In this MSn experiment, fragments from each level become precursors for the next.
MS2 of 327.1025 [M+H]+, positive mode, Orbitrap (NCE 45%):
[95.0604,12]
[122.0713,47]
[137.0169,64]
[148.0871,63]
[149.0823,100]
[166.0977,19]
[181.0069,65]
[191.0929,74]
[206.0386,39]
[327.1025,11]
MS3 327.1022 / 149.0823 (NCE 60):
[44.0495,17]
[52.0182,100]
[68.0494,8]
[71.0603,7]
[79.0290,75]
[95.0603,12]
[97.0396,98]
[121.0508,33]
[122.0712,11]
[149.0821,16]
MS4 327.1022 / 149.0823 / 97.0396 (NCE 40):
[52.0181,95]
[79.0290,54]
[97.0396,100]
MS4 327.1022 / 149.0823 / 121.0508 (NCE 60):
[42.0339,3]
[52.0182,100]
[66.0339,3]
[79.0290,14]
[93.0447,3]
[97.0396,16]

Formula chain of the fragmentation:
C15H15N6OS+, minus C8H6N2OS gives C7H9N4+, minus C2H4 gives C5H5N4+
FORMULA	C15H14N6OS
SMILES	C1CN(C(=O)c2nc3cnccc3s2)CCN1c1cnccn1
